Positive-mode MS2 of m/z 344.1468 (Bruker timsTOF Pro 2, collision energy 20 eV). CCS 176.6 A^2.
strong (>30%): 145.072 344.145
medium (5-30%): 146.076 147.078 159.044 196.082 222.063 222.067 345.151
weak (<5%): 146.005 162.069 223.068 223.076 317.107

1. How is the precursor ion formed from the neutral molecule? [M+Na]+
2. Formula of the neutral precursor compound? C18H19N5O
3. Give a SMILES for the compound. Cc1cccnc1CNC(=O)NCc1ccccc1-n1cccn1
